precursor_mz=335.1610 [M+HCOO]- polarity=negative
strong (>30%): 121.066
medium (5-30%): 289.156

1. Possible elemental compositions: C16H22N2O3 (-0.8 ppm), C10H23N6O2P (+2.7 ppm), C9H19FN8O2 (+4.5 ppm), C14H21F3N2O (+7.6 ppm); 14 CHNOPSFCl formulas within 10 ppm
2. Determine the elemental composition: C16H22N2O3
3. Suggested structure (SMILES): Cc1cc(C)cc(OCCNC(=O)C2CC(=O)N(C)C2)c1
4. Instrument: Bruker timsTOF Pro 2
5. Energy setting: 20 eV
6. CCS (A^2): 186.9
